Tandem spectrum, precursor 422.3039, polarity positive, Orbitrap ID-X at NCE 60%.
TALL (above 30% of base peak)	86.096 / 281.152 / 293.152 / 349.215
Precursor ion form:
[M+H]+
Formula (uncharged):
C24H35N7
Compound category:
Aminoquinolines and derivatives
Any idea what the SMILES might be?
CCN(CC)CCCC(C)Nc1nc(C)cc(Nc2ccc3nc(C)cc(N)c3c2)n1
